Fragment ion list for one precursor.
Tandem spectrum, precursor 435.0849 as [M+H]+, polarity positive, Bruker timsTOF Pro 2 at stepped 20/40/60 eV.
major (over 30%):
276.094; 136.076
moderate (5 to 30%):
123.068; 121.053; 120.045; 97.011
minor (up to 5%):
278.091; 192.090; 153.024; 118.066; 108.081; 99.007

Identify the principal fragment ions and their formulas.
136.076 C8H10NO+; 123.068 C7H9NO+; 121.053 C7H7NO+; 120.045 C7H6NO+; 97.011 C5H5S+
What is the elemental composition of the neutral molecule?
C20H19FN2O4S2
Write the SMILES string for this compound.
COc1ccccc1N(CC(=O)NCc1cccs1)S(=O)(=O)c1ccc(F)cc1
Exam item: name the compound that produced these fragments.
2-[N-(2-methoxyphenyl)-4-fluorobenzenesulfonamido]-N-[(thiophen-2-yl)methyl]acetamide
